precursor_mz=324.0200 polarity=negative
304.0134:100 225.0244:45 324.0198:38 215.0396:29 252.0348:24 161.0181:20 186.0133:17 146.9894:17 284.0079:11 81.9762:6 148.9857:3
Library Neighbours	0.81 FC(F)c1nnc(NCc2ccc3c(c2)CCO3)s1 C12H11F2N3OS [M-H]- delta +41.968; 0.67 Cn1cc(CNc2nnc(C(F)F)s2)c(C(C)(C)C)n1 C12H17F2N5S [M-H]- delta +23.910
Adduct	[M-H]-
Neutral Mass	325.0267
Formula	C12H9F2N5S2
Precursor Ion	C12H8F2N5S2-
Smiles	FC(F)c1nnc(NCc2csc(-c3ccccn3)n2)s1
Name	5-(difluoromethyl)-N-{[2-(pyridin-2-yl)-1,3-thiazol-4-yl]methyl}-1,3,4-thiadiazol-2-amine
Instrument	Bruker timsTOF Pro 2
Collision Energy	stepped 20/40/60 eV
Ccs	174.9
